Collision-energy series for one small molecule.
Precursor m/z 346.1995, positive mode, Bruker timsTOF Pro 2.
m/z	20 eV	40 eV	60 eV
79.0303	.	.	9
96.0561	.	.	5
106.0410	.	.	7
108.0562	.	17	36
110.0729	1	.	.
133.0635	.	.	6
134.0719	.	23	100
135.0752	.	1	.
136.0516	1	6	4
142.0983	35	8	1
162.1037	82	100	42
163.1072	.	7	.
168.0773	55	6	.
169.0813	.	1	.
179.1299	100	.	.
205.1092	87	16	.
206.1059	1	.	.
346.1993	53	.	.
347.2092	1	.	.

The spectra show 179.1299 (C9H15N4+) as the strongest signal at low energy, with 134.0719 (C7H8N3+) taking its place at high energy.
Precursor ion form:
[M+H]+
What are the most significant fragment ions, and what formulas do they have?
205.1092 C10H13N4O+, 179.1299 C9H15N4+, 168.0773 C7H10N3O2+, 162.1037 C9H12N3+, 142.0983 C6H12N3O+, 134.0719 C7H8N3+, 108.0562 C5H6N3+
Suggest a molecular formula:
C16H23N7O2
Candidate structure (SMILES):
COCCn1cc(NC(=O)NC2CCCN(c3ncccn3)C2)cn1
